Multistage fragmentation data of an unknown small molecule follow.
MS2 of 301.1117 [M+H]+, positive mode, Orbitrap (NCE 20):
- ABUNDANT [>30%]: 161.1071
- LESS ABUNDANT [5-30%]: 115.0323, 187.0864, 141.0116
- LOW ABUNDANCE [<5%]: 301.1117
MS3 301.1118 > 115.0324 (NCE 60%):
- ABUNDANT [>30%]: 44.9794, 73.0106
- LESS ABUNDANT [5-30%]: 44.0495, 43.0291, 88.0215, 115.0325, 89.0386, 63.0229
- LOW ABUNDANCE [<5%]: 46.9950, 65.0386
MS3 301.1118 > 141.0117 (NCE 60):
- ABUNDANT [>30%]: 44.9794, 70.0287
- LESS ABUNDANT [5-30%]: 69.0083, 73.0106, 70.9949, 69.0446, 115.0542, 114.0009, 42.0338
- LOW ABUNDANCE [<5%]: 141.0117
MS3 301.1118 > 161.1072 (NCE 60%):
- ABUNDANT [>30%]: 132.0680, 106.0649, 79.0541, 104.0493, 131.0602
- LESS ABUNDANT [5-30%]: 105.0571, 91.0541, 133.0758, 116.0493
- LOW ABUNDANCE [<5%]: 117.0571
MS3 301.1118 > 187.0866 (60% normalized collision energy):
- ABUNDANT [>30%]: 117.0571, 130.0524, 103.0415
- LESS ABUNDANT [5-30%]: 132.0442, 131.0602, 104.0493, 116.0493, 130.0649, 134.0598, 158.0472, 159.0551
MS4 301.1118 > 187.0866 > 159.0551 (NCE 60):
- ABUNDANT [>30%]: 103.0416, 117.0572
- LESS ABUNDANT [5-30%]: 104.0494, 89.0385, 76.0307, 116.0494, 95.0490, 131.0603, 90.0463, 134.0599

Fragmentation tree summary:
C15H17N4OS+ -(C11H10N2O)-> C4H7N2S+
C15H17N4OS+ -(C10H12N2)-> C5H5N2OS+
C15H17N4OS+ -(C5H4N2OS)-> C10H13N2+
C15H17N4OS+ -(C4H6N2S)-> C11H11N2O+ -(C2H4)-> C9H7N2O+
Elemental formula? C15H16N4OS
Assigned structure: CCn1cc(NC(=O)Nc2nc(C)cs2)c2ccccc21
